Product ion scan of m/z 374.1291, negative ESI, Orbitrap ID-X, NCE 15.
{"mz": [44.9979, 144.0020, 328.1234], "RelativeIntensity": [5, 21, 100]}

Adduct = [M+HCOO]-
Candidate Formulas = C16H19N5OS (-0.4 ppm), C15H21ClFN3O2 (+0.8 ppm), C18H20ClN3O (+4.3 ppm), C14H26Cl2FNO2 (-4.8 ppm); 22 CHNOPSFCl formulas within 5 ppm
Formula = C15H21ClFN3O2
Fragments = 328.1234 C15H20ClFN3O2-; 144.0020 C6H4ClFN-
Smiles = COCCN1CCC(CNC(=O)Nc2ccc(F)c(Cl)c2)C1
